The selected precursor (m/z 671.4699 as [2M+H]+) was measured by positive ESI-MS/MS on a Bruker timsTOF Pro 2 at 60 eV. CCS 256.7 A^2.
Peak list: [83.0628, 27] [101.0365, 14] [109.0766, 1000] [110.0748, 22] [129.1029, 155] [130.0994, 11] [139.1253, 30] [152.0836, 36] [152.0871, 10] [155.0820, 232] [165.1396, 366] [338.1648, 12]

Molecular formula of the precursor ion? C34H59N10O4+
What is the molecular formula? C17H29N5O2
Does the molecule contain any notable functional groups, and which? amide; urea; pyrrolidine; pyrazole
Structure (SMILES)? Cc1nn(C(C)(C)C)cc1C(C)NC(=O)NCC(=O)N1CCCC1
State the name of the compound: 1-[1-(1-tert-butyl-3-methyl-1H-pyrazol-4-yl)ethyl]-3-[2-oxo-2-(pyrrolidin-1-yl)ethyl]urea
